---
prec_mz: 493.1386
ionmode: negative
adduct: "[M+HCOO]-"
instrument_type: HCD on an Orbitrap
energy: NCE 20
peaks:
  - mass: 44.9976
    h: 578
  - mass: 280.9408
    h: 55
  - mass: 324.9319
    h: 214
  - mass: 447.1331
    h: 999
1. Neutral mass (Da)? 448.1403
2. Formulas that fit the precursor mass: C21H25FN4O2S2 (+0.2 ppm), C20H21FN4O7 (+2.2 ppm), C16H25F5N4OS2 (+3.1 ppm), C12H25FN6O9S (+3.6 ppm), C20H30ClFN2O2S2 (-3.9 ppm); 132 CHNOPSFCl formulas within 5 ppm
3. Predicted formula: C21H25FN4O2S2
4. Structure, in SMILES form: Cc1[nH]nc(-c2c(C)sc(C)c2S(=O)(=O)N2CCN(c3ccccc3F)CC2)c1C
5. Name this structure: 1-{[4-(3,4-DIMETHYL-1H-PYRAZOL-5-YL)-2,5-DIMETHYLTHIOPHEN-3-YL]SULFONYL}-4-(2-FLUOROPHENYL)PIPERAZINE
